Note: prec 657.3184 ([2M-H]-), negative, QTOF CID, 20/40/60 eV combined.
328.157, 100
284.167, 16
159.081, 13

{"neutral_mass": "329.1627", "formula": "C19H23NO4", "fragments": "328.157 C19H22NO4-, 284.167 C18H22NO2-, 159.081 C11H11O-", "rdbe": "9", "groups": "carboxylic acid, amide, benzene ring, pyrrolidine", "smiles": "CC1CN(C(=O)C2CC23CCOc2ccccc23)CC1(C)C(=O)O"}
